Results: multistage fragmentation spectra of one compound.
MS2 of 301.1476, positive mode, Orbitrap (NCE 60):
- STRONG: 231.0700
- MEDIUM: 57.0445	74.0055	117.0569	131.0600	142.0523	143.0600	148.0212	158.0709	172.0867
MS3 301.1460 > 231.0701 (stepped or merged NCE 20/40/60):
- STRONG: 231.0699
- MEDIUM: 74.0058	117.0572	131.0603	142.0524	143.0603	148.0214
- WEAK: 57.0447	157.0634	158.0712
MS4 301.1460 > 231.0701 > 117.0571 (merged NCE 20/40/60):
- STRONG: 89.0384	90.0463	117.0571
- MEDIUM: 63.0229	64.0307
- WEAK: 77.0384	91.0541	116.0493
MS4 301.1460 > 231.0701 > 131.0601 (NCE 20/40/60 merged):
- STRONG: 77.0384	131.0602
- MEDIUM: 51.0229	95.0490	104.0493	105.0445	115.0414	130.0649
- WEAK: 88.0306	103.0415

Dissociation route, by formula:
C16H21N4S+ -(C5H10)-> C11H11N4S+ -(C3H4N3S)-> C8H7N+
{"adduct": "[M+H]+", "formula": "C16H20N4S", "smiles": "CC(C)CCSc1nnc(-c2c[nH]c3ccccc23)n1C"}
